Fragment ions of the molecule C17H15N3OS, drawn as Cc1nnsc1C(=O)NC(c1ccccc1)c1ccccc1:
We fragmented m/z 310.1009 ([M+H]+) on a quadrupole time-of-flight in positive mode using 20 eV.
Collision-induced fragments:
167.086	100
310.102	77
101.018	37
267.096	7
